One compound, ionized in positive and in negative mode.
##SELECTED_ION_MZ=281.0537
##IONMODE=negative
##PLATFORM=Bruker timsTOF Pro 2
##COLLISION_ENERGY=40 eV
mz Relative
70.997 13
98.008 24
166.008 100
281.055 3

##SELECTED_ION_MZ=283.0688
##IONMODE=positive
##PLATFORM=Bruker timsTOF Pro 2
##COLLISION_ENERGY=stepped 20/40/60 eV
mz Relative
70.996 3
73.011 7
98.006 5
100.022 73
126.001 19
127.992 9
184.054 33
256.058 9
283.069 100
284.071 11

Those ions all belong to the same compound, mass 282.0610 from 281.0537 as [M-H]-, 282.0615 from 283.0688 as [M+H]+.
- Formula: C11H14N4OS2
- Top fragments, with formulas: from the [M-H]- precursor, 166.008 C6H4N3OS-, 98.008 C4H4NS-
- Please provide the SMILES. s1c(NC(=O)c2scnc2C)nnc1C(C)(C)C
